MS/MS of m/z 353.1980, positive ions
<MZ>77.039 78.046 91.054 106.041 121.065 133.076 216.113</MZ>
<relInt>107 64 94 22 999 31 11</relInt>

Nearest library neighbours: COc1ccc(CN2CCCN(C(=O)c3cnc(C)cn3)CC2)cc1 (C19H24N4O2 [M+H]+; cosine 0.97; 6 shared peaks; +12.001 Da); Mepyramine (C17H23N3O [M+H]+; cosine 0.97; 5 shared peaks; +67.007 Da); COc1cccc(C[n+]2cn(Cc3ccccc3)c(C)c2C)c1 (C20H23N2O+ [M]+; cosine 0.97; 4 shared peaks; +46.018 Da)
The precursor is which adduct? [M+H]+
Formula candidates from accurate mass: C17H25FN4O3 (-1.0 ppm), C20H24N4O2 (+2.3 ppm), C18H29N2O3P (-2.4 ppm), C17H25F5N2 (-8.7 ppm), C10H28N10S2 (-9.3 ppm); 40 CHNOPSFCl formulas within 10 ppm
Proposed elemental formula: C20H24N4O2
What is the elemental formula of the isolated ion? C20H25N4O2+
MS2 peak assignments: 121.065 C8H9O+, 91.054 C7H7+, 77.039 C6H5+
Output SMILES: c1cccc2c1nc(C)n2CCCNC(=O)NCc1ccc(OC)cc1
MS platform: Bruker timsTOF Pro 2
CE: 60 eV
Collision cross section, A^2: 174.1
